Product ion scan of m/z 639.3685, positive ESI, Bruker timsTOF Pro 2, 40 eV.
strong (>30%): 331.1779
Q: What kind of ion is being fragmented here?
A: [2M+Na]+
Q: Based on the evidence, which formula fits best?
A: C20H24N2O
